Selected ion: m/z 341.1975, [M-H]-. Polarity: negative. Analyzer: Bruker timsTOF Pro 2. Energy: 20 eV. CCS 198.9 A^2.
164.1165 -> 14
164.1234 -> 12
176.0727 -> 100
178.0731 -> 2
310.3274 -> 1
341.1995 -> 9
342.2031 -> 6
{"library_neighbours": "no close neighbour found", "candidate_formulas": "C19H26N4O2 (-2.3 ppm), C12H31FN6S2 (+3.5 ppm), C17H31N2O3P (-7.2 ppm); 33 CHNOPSFCl formulas within 10 ppm", "formula": "C19H26N4O2", "fragments": "176.0727 C10H10NO2-", "smiles": "n1(C2CCCCC2)nccc1NC(=O)NC(CO)Cc1ccccc1"}
